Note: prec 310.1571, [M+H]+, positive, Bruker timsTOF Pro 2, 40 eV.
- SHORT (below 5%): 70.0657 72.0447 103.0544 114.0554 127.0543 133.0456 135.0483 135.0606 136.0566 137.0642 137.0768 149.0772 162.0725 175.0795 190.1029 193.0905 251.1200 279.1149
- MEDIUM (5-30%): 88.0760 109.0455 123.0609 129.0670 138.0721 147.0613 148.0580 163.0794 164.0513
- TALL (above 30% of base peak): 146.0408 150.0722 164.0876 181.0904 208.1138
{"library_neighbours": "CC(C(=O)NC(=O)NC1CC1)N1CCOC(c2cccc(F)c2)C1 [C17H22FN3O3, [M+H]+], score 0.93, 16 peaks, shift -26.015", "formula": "C15H20FN3O3", "precursor_ion": "C15H21FN3O3+", "smiles": "CNC(=O)NC(=O)C(C)N1CCOC(c2cccc(F)c2)C1"}
